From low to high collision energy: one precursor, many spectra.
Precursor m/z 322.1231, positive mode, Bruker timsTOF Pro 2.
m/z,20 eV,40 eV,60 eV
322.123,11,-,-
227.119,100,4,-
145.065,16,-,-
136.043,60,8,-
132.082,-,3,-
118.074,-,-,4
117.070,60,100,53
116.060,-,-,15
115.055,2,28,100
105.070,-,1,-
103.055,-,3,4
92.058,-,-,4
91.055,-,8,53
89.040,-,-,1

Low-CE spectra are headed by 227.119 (C14H15N2O+); high-CE spectra are headed by 115.055 (C9H7+).
What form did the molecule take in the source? [M+H]+. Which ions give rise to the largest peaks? 227.119 C14H15N2O+, 136.043 C4H10NO2S+, 117.070 C9H9+, 115.055 C9H7+, 91.055 C7H7+. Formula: C15H19N3O3S. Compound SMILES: CC(C)(NS(C)(=O)=O)c1noc(C2(c3ccccc3)CC2)n1.
